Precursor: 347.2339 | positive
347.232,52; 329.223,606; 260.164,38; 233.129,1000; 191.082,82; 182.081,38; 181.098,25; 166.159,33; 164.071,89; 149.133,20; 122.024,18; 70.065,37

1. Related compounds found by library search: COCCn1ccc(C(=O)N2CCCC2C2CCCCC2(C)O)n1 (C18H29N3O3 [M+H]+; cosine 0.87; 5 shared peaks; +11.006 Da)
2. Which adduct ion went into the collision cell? [M+H]+
3. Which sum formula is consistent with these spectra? C20H30N2O3
4. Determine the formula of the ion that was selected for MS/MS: C20H31N2O3+
5. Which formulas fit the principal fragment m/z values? 329.223 C20H29N2O2+; 260.164 C16H22NO2+; 233.129 C13H17N2O2+; 191.082 C10H11N2O2+; 164.071 C9H10NO2+
6. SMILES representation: CC(C)Oc1ccc(C(=O)N2CCCC2C2CCCCC2(C)O)nc1
7. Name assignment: 1-methyl-2-{1-[5-(propan-2-yloxy)pyridine-2-carbonyl]pyrrolidin-2-yl}cyclohexan-1-ol
8. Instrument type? Bruker timsTOF Pro 2
9. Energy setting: 20 eV
10. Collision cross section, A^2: 189.3
